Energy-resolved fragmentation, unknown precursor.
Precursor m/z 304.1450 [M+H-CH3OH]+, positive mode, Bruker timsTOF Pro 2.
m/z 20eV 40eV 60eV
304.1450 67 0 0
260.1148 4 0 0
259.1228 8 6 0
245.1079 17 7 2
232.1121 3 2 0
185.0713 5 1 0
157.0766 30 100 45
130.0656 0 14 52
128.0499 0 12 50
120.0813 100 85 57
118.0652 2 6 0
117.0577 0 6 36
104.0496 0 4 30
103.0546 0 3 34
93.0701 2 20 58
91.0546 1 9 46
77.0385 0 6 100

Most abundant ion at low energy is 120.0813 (C8H10N+); at high energy it is 77.0385 (C6H5+).
Q: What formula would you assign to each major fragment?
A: 157.0766 C10H9N2+, 130.0656 C9H8N+, 128.0499 C9H6N+, 120.0813 C8H10N+, 117.0577 C8H7N+, 104.0496 C7H6N+, 103.0546 C8H7+, 93.0701 C7H9+
Q: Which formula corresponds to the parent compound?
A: C20H21N3O2
Q: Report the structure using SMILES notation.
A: COCc1ccccc1CNC(=O)Cc1cnn(-c2ccccc2)c1
